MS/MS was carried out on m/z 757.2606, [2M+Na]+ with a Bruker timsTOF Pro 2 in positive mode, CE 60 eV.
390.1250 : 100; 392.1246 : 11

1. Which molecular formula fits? C20H21N3O2S
2. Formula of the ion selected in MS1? C40H42N6NaO4S2+
